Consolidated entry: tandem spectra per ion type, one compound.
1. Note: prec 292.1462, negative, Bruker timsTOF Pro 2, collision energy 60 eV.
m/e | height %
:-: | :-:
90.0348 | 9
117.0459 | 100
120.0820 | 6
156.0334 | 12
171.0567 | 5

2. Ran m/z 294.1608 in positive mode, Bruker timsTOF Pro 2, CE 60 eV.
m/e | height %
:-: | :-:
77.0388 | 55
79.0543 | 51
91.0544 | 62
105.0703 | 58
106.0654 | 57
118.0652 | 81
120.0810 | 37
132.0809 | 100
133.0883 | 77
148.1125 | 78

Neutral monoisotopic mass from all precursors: 293.1535 from 292.1462 as [M-H]-, 293.1535 from 294.1608 as [M+H]+.
formula	C18H19N3O
fragments	from the [M-H]- precursor, 171.0567 C10H7N2O-, 156.0334 C9H4N2O-, 120.0820 C8H10N-, 117.0459 C7H5N2-, 90.0348 C6H4N-
name	N-(3-cyanophenyl)-2-[(3,5-dimethylphenyl)amino]propanamide
smiles	Cc1cc(C)cc(NC(C)C(=O)Nc2cccc(C#N)c2)c1
